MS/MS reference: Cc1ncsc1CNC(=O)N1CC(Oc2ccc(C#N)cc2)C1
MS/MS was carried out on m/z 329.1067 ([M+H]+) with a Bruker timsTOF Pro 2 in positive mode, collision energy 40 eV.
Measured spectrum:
{112.022, 6} C5H6NS+ / {113.030, 10} C5H7NS+ / {132.045, 4} C8H6NO+ / {155.028, 100} C6H7N2OS+
Collision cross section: 168.9
